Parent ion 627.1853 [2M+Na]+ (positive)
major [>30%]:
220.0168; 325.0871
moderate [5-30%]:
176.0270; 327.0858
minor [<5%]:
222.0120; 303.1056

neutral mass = 302.0977
formula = C17H18O3S
fragments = 325.0871 C17H18NaO3S+; 220.0168 C9H9NaO3S+; 176.0270 C8H9NaOS+
smiles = c1(CS(=O)Cc2ccccc2C)cccc2c1OCCO2
instrument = Bruker timsTOF Pro 2
collision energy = stepped 20/40/60 eV
ccs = 237.1
